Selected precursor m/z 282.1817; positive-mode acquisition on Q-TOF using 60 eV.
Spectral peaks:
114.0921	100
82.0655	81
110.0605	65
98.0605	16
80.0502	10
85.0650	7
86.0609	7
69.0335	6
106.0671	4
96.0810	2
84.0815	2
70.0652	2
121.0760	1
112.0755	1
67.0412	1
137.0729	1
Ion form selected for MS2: [M+H]+. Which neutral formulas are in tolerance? C14H23N3O3 (+1.7 ppm), C11H24FN3O4 (-2.4 ppm), C12H25F2N3S (+2.5 ppm), C12H28NO4P (-4.2 ppm); 10 CHNOPSFCl formulas within 10 ppm. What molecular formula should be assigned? C14H23N3O3. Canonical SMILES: CNC(=O)C1(COC)CCCN1Cc1nc(C)c(C)o1. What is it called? 1-[(4,5-dimethyl-1,3-oxazol-2-yl)methyl]-2-(methoxymethyl)-N-methylpyrrolidine-2-carboxamide.
